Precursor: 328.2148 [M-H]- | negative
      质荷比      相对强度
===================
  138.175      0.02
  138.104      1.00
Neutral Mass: 329.2216
Formula: C18H27N5O
Smiles: N(Cc1cccnc1)C(=O)Nc1cc(C(C)(C)C)nn1C(C)(C)C
Instrument: Bruker timsTOF Pro 2
Collision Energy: 40 eV
Ccs: 191.5
